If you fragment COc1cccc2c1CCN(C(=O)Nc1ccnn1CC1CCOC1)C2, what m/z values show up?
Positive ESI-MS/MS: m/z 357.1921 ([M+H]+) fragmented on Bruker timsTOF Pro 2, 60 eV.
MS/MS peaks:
big peaks (30-100%) at m/z 175.064 [C8H7N4O+]	194.094 [C9H12N3O2+]	147.071 [C9H9NO+]	122.036 [C5H4N3O+]	110.036 [C4H4N3O+]	146.061 [C9H8NO+].
mid-size peaks (5-30%) at m/z 172.077 [C11H10NO+]	91.055 [C7H7+]	115.055 [C9H7+]	117.071 [C9H9+]	135.081 [C9H11O+]	190.087 [C11H12NO2+]	144.082 [C10H10N+]	132.058 [C7H6N3+]	105.070 [C8H9+]	157.053 [C8H5N4+]	129.058 [C9H7N+]	160.041 [C9H6NO2+]	107.050 [C7H7O+]	118.068 [C8H8N+].
